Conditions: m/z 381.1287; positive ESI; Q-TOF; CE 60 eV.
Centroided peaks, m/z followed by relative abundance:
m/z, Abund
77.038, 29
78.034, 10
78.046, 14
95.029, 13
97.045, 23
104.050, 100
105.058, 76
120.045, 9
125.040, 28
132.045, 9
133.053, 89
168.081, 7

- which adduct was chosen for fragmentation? [M+H]+
- Neutral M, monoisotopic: 380.1206
- Proposed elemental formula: C18H21FN2O4S
- Identify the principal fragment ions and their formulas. 133.053 C8H7NO+, 105.058 C7H7N+, 104.050 C7H6N+
- what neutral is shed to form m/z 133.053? C10H15FNO3S
- Canonical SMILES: CC(C)N(C)S(=O)(=O)c1ccc(NC(=O)COc2ccccc2F)cc1
